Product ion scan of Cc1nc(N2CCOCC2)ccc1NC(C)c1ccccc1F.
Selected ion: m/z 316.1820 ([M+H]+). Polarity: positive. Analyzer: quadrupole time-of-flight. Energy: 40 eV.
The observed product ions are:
strong (>30%): 193.122 [C10H15N3O+] 148.087 [C8H10N3+]
medium (5-30%): 135.080 149.095 147.079 136.088 316.183 [C18H23FN3O+] 192.114 [C10H14N3O+] 123.061 [C8H8F+]
weak (<5%): 162.103 163.110 258.141 [C15H17FN3+]
